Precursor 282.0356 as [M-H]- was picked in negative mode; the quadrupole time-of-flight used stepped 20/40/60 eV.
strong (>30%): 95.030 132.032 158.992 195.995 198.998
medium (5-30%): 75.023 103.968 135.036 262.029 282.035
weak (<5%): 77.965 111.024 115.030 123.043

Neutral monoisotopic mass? 283.0427
Possible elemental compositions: C11H10FN3O3S (+0.7 ppm), C11H7F6NO (-1.1 ppm), C14H6F5N (+3.0 ppm), C11H7F2N3O4 (+8.5 ppm); 47 CHNOPSFCl formulas within 10 ppm
Empirical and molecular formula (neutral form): C11H10FN3O3S
Determine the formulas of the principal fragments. 262.029 C11H8N3O3S-, 158.992 C6H4FO2S-, 95.030 C6H4F-, 75.023 C6H3-
What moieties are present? sulfonamide, benzene ring, aryl fluoride
Predicted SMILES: O=S(=O)(Nc1nnc(C2CC2)o1)c1ccccc1F
What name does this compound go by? N-(5-cyclopropyl-1,3,4-oxadiazol-2-yl)-2-fluorobenzene-1-sulfonamide
